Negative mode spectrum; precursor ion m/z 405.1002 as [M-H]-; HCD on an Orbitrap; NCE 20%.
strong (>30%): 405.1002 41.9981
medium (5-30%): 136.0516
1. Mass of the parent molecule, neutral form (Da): 406.1075
2. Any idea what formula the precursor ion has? C19H16F3N4OS-
3. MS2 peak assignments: 136.0516 C6H6N3O-; 41.9981 CNO-
4. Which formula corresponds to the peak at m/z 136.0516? C6H6N3O-
5. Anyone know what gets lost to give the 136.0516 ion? C13H10F3NS
6. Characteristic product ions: 41.9981 = cyanate
7. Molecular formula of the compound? C19H17F3N4OS
8. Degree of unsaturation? 12
9. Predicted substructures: amide, benzene ring, pyridine, piperidine, thiazole, trifluoromethyl
10. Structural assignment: NC(=O)c1cnccc1N1CCC(c2nc3cc(C(F)(F)F)ccc3s2)CC1
